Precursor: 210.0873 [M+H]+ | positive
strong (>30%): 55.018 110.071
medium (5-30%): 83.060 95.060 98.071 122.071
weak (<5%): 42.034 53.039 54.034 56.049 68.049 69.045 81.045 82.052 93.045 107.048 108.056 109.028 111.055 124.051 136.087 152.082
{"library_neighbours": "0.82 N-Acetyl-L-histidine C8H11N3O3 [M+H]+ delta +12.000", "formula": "C9H11N3O3", "fragments": "122.071 C6H8N3+; 110.071 C5H8N3+; 95.060 C5H7N2+; 83.060 C4H7N2+; 55.018 C3H3O+", "smiles": "Cc1cc2n(n1)CCC(=O)N2CC(=O)O", "name": "2-{2-methyl-5-oxo-4H,5H,6H,7H-pyrazolo[1,5-a]pyrimidin-4-yl}acetic acid", "instrument": "Orbitrap ID-X", "collision_energy": "NCE 60%"}
